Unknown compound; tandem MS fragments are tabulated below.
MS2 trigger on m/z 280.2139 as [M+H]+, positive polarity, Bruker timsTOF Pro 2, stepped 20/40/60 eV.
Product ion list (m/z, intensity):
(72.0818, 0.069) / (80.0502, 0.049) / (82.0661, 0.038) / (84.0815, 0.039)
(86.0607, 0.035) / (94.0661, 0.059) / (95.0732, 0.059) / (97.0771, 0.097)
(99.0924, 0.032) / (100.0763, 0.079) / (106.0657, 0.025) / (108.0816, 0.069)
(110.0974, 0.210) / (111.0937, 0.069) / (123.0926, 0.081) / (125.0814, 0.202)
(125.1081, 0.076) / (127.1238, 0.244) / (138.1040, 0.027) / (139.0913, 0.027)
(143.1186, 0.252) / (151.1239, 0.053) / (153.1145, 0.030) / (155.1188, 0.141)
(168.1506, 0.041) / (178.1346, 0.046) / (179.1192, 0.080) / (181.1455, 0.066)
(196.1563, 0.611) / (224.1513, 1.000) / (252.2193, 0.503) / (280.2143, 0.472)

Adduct [M+H]+ -> M = 280.2139 - 1.0073 = 279.2066 Da
Mass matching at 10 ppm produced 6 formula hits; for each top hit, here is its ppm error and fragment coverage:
C11H26FN5O2 -1.5 ppm, 18%
C14H25N5O +2.6 ppm, 93%
C12H30N3O2P -3.4 ppm, 18%
C13H29NO5 +7.3 ppm, 24%
C11H29N5OS -9.5 ppm, 18%
The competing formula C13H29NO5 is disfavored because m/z 196.1563, explained by C14H25N5O as C9H18N5+, is not a subformula ion of it.
Most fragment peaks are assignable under C14H25N5O, so it is kept (+2.6 ppm, RDBE 5).
Can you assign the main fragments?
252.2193 C13H26N5+, loss of carbon monoxide (CO)
224.1513 C10H18N5O+, loss of butene (C4H8)
196.1563 C9H18N5+, loss of C5H8O
155.1188 C8H15N2O+, loss of C6H11N3
143.1186 C7H15N2O+, loss of C7H11N3
127.1238 C7H15N2+, loss of C7H11N3O
125.0814 C5H9N4+, loss of C9H17NO
110.0974 C7H12N+, loss of C7H14N4O
97.0771 C5H9N2+, loss of C9H17N3O
Fragment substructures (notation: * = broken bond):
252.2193 *C(C)N(CCN(*)CC)Cc1cn(C(C)(C)C)nn1
224.1513 *n1cc(CN2CCN(CC)C(=O)C2C)nn1
155.1188 *CN1CCN(CC)C(=O)C1C
143.1186 *N1CCN(CC)C(=O)C1C
The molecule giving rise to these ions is CCN1CCN(Cc2cn(C(C)(C)C)nn2)C(C)C1=O (C14H25N5O).
